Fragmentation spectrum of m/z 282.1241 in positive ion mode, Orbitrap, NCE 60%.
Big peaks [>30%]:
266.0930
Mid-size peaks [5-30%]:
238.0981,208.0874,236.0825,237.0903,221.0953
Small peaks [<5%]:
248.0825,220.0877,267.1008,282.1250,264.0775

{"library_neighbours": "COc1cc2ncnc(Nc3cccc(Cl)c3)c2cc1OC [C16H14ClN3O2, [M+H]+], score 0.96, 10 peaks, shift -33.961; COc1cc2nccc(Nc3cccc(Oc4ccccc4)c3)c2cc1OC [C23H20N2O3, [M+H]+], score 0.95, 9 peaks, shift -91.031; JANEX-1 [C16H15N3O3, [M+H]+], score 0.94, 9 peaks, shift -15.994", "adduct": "[M+H]+", "formula": "C16H15N3O2", "rdbe": "11", "groups": "methoxy, aniline nitrogen, benzene ring, pyrimidine", "smiles": "COc1cc2ncnc(Nc3ccccc3)c2cc1OC"}
